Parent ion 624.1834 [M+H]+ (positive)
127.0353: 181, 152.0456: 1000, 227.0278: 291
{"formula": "C29H27F2N7O5S", "fragments": "127.0353 C7H5F2+", "smiles": "CONC(=O)Nc1ccc(-c2sc3c(c2CN(C)C)c(=O)n(-c2ccc(OC)nn2)c(=O)n3Cc2c(F)cccc2F)cc1", "name": "Relugolix", "instrument": "Orbitrap ID-X", "collision_energy": "60% (normalized)"}
